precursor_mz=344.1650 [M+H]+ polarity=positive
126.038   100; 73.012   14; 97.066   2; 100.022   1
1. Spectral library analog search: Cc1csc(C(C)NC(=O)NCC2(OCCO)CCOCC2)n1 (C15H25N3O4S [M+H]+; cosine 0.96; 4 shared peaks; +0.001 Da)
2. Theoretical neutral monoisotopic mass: 343.1566
3. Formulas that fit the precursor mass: C13H19F2N7O2 (+2.6 ppm), C15H25N3O4S (+3.3 ppm), C16H18FN7O (+5.9 ppm), C20H25NO2S (-8.4 ppm), C15H22FN3O5 (+9.8 ppm); 50 CHNOPSFCl formulas within 10 ppm
4. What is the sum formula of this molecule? C15H25N3O4S
5. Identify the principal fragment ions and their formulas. 126.038 C6H8NS+
6. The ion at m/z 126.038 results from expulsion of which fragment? C9H18N2O4
7. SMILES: Cc1cnc(C(C)NC(=O)NCC2(OCCO)CCOCC2)s1
8. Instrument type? Bruker timsTOF Pro 2
9. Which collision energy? 60 eV
10. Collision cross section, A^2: 182.0
